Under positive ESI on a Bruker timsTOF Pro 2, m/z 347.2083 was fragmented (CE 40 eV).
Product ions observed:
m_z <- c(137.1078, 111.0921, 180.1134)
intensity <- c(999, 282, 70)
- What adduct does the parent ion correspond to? [M+H]+
- Formula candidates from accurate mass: C13H29F3N4OS (-1.1 ppm), C18H26N4O3 (+1.5 ppm), C18H34O2S2 (+2.9 ppm), C13H26F4N4O2 (+5.3 ppm), C18H26F4N2 (-6.3 ppm); 28 CHNOPSFCl formulas within 10 ppm
- Formula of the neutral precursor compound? C18H26N4O3
- Annotate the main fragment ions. 180.1134 C9H14N3O+, 137.1078 C8H13N2+, 111.0921 C6H11N2+
- 2D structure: COc1cccc(OCCNC(=O)NC(C)c2c(C)nn(C)c2C)c1
- State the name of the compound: 1-[2-(3-methoxyphenoxy)ethyl]-3-[1-(1,3,5-trimethyl-1H-pyrazol-4-yl)ethyl]urea
